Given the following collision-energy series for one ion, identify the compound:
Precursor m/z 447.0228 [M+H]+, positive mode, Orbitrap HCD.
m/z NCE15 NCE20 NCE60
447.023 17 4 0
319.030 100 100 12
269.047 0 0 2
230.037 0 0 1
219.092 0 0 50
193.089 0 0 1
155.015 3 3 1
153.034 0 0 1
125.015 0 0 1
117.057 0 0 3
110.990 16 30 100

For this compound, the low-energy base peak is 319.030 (C15H12ClN2O2S+) and the high-energy base peak is 110.990 (C5H3OS+).
1. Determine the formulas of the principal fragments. 319.030 C15H12ClN2O2S+, 219.092 C15H11N2+, 110.990 C5H3OS+
2. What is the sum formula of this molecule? C20H15ClN2O4S2
3. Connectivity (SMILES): Clc1ccc(N(CCOC(=O)c2cccs2)C2=NS(=O)(=O)c3ccccc32)cc1
4. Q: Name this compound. 2-[4-chloro(1,1-dioxido-1,2-benzisothiazol-3-yl)anilino]ethyl 2-thiophenecarboxylate
